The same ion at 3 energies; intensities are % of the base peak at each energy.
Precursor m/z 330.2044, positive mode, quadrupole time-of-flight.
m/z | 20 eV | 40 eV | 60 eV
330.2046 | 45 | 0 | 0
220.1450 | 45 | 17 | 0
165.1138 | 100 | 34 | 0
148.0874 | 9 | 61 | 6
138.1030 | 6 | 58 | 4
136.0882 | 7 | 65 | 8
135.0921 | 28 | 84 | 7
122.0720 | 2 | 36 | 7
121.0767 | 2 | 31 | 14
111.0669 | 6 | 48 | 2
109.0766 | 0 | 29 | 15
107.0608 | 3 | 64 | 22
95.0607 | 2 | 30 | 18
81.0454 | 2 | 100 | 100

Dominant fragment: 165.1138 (C8H13N4+) at low energy, 81.0454 (C4H5N2+) at high energy.
Selected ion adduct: [M+H]+
List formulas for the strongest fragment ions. 220.1450 C12H18N3O+; 165.1138 C8H13N4+; 148.0874 C8H10N3+; 138.1030 C7H12N3+; 136.0882 C7H10N3+; 135.0921 C8H11N2+; 122.0720 C6H8N3+; 121.0767 C7H9N2+
MolecularFormula: C16H23N7O
Structure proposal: c1cc(C2OCCC2NCc2nnnn2C2CC2)n(CC2CC2)n1
